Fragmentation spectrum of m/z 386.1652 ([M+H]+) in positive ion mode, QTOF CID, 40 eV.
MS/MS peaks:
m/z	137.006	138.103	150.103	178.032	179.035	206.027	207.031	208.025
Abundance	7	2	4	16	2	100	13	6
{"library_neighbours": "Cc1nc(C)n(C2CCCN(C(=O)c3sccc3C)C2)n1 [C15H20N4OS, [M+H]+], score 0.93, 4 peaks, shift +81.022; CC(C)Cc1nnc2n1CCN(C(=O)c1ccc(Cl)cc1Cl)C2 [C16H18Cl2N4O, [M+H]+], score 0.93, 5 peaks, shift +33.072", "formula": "C19H23N5O2S", "precursor_ion": "C19H24N5O2S+", "fragments": "206.027 C10H8NO2S+, 178.032 C9H8NOS+, 150.103 C8H12N3+", "smiles": "Cc1ccc(-c2nc(C)c(C(=O)N(C)Cc3nnc4n3CCCCC4)s2)o1"}
